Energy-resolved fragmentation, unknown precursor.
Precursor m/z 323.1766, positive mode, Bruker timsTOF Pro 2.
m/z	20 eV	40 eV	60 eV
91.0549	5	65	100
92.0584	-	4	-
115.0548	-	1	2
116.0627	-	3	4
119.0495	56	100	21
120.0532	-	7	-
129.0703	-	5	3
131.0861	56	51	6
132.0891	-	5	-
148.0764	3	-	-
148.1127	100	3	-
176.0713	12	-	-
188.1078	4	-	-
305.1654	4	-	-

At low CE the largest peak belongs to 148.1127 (C10H14N+); by high CE, 91.0549 (C7H7+) is largest.
1. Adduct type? [M+H]+
2. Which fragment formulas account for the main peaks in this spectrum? 176.0713 C10H10NO2+; 148.1127 C10H14N+; 131.0861 C10H11+; 119.0495 C8H7O+; 91.0549 C7H7+
3. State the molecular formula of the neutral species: C20H22N2O2
4. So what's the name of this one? N-[2-(3-benzylazetidin-1-yl)-2-oxoethyl]-2-methylbenzamide
5. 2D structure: Cc1ccccc1C(=O)NCC(=O)N1CC(Cc2ccccc2)C1
